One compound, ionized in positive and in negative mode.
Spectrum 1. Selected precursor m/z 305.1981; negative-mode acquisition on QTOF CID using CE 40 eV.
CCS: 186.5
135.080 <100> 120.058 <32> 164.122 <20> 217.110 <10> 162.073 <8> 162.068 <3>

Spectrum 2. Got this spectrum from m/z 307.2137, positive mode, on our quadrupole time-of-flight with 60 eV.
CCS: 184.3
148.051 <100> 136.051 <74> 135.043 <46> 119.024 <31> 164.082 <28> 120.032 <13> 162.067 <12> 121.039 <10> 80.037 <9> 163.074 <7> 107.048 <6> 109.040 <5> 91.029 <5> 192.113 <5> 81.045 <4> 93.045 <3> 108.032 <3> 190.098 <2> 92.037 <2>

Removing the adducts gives 306.2054 from 305.1981 as [M-H]-; 306.2064 from 307.2137 as [M+H]+.
Formula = C16H26N4O2
Fragments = from the [M-H]- precursor, 217.110 C11H13N4O-, 120.058 C6H6N3-
Smiles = CCN(CC)c1ccc(NC(=O)N2CC(C)OC(C)C2)cn1
